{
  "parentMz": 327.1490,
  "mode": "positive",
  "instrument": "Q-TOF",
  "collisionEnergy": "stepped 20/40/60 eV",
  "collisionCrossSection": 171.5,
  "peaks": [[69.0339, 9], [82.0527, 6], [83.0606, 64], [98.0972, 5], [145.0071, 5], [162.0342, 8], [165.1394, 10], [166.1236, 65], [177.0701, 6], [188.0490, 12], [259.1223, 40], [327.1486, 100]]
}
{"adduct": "[M+H]+", "neutral_mass": "326.1413", "formula": "C14H22N4O3S", "groups": "amide; sulfonamide; piperazine; imidazole", "smiles": "Cn1cnc(S(=O)(=O)N2CCN(C(=O)C3CC3)CC2(C)C)c1", "name": "4-cyclopropanecarbonyl-2,2-dimethyl-1-[(1-methyl-1H-imidazol-4-yl)sulfonyl]piperazine"}
